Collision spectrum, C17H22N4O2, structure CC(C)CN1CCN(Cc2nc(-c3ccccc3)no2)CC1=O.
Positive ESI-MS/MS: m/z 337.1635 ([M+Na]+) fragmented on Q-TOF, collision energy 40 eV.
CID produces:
100.0759 999
210.1023 237
234.1019 120
236.0833 109
208.0868 48
71.0709 47
222.1051 42
265.1440 41
264.1305 36
70.0661 35
